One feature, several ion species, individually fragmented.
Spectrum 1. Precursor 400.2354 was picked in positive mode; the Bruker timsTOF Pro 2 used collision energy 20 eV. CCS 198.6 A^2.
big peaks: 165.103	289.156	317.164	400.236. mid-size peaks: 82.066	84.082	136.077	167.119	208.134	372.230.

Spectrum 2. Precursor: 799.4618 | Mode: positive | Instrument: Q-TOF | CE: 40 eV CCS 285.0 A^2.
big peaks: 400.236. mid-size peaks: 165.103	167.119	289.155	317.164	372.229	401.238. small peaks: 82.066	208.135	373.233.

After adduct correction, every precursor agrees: 399.2281 from 400.2354 as [M+H]+, 399.2273 from 799.4618 as [2M+H]+.
Formula	C21H29N5O3
Fragments	from the [M+H]+ precursor, 208.134 C12H18NO2+; 84.082 C5H10N+; 82.066 C5H8N+
Smiles	COc1cc(OC)cc(C2CCN(C(=O)c3nnn(C4CCNCC4)c3C)C2)c1
